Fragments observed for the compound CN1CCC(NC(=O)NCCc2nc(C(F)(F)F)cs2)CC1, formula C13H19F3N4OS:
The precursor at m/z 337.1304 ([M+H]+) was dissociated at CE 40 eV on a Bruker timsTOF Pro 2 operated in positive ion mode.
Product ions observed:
S (>30%): 141.103 [C7H13N2O+] 98.097 [C6H12N+]
M (5-30%): 168.009 [C5H5F3NS+] 113.072 [C5H9N2O+] 96.081 [C6H10N+] 70.065 [C4H8N+]
W (<5%): 197.036 [C6H8F3N2S+] 180.009 [C6H5F3NS+] 160.003 [C6H4F2NS+] 148.003 115.123 [C6H15N2+]
CCS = 170.1
